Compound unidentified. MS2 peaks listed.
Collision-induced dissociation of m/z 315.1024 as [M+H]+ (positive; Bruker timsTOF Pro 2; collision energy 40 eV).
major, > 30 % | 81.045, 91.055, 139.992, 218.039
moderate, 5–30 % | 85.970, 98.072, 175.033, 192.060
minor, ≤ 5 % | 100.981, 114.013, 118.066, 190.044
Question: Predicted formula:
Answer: C14H14N6OS
Question: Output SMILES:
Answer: O=C(NCc1cc[nH]n1)Nc1nnc(Cc2ccccc2)s1
